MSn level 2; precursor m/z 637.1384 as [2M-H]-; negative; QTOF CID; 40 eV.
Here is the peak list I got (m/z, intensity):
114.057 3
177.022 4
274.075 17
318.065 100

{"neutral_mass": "319.0724", "formula": "C15H14ClN3O3", "fragments": "318.065 C15H13ClN3O3-; 274.075 C14H13ClN3O-", "smiles": "O=C(O)C1CCN(C(=O)c2c[nH]nc2-c2cccc(Cl)c2)C1"}
